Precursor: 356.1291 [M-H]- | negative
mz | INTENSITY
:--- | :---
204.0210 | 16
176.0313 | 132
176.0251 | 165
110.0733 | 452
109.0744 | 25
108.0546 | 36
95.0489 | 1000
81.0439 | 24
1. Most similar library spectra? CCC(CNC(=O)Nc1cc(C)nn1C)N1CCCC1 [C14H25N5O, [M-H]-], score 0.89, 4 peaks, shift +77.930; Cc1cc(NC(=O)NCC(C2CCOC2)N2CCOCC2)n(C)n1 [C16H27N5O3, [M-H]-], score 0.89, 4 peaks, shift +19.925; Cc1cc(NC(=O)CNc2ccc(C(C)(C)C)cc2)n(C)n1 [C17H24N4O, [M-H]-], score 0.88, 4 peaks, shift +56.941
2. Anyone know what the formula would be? C18H20ClN5O
3. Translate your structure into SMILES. Cc1cc(NC(=O)Cc2c(C)nn(-c3ccc(Cl)cc3)c2C)n(C)n1
4. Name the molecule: 2-[1-(4-chlorophenyl)-3,5-dimethyl-1H-pyrazol-4-yl]-N-(1,3-dimethyl-1H-pyrazol-5-yl)acetamide
5. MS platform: Bruker timsTOF Pro 2
6. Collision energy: 60 eV
7. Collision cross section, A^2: 196.0
